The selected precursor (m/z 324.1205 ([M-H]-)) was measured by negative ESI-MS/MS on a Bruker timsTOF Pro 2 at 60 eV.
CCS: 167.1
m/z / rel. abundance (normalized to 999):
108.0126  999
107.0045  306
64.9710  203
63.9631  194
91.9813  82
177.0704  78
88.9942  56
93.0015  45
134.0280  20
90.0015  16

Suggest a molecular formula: C12H21F2N3O3S. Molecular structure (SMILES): C1CC1(CNC(=O)N1CCC(S(=O)(=O)NCC)C1)C(F)F.
